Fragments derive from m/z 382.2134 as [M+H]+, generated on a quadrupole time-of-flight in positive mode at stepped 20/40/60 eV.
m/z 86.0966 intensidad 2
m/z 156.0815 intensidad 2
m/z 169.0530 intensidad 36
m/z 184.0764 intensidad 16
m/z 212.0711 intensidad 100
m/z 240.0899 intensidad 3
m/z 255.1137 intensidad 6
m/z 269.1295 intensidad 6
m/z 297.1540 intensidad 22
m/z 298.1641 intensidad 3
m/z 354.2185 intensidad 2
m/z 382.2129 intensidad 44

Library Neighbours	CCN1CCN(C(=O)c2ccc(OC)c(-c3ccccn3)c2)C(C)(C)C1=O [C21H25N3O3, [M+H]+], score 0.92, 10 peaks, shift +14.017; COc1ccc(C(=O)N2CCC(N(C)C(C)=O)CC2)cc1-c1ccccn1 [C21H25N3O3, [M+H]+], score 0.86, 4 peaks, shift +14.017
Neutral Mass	381.2052
Candidate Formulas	C22H27N3O3 (+2.3 ppm), C11H27N9O6 (-6.0 ppm), C12H28ClF4N7 (+8.0 ppm); 51 CHNOPSFCl formulas within 10 ppm
Formula	C22H27N3O3
Fragments	269.1295 C16H17N2O2+; 255.1137 C15H15N2O2+; 212.0711 C13H10NO2+; 184.0764 C12H10NO+; 169.0530 C11H7NO+
Smiles	CCCN1CCN(C(=O)c2ccc(OC)c(-c3ccccn3)c2)C(C)(C)C1=O
Name	4-[4-methoxy-3-(pyridin-2-yl)benzoyl]-3,3-dimethyl-1-propylpiperazin-2-one
